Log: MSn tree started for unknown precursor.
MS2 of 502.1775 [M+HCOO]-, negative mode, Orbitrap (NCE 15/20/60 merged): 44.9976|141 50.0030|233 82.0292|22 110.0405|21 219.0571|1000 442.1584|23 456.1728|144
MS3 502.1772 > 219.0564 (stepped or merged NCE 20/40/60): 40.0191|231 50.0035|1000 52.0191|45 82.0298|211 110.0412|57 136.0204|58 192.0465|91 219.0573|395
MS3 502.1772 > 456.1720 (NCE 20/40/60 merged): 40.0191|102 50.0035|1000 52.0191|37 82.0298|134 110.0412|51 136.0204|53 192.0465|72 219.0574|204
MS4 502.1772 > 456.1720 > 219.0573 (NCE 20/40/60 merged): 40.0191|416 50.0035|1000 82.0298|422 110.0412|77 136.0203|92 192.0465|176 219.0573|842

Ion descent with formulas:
C28H25FN3O5- -(CH2O2)-> C27H23FN3O3- -(C16H15NO)-> C11H8FN2O2-
Candidate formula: C27H24FN3O3. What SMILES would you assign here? COc1cc(=O)n(-c2ccc(F)cc2)nc1C(=O)NCCC(c1ccccc1)c1ccccc1.
